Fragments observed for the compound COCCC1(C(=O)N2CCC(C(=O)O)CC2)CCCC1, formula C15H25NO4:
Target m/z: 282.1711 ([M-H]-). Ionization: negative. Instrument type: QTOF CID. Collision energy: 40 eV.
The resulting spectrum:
92.052 = 6
110.062 = 3
138.093 = 100
206.155 = 54
206.164 = 8
238.182 = 2
282.172 = 79
